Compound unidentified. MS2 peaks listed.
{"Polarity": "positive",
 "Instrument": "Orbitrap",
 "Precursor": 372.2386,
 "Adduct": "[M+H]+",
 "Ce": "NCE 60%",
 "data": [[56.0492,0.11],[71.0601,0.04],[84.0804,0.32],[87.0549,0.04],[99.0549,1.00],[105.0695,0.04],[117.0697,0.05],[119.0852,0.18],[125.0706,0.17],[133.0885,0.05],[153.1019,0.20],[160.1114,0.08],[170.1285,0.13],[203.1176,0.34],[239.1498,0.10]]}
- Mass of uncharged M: 371.2321
- Identify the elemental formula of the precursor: C20H30N5O2+
- For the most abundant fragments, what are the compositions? 203.1176 C12H15N2O+, 170.1285 C8H16N3O+, 153.1019 C8H13N2O+, 125.0706 C6H9N2O+, 119.0852 C9H11+, 99.0549 C4H7N2O+, 84.0804 C5H10N+, 56.0492 C3H6N+
- Any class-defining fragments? 84.0804 = tetrahydropyridinium (piperidine type)
- Anyone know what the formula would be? C20H29N5O2
- Rings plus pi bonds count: 9
- Annotated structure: N1(C(=O)NCCN2CCc3ccccc3C2)CCC(N2CCNC2=O)CC1
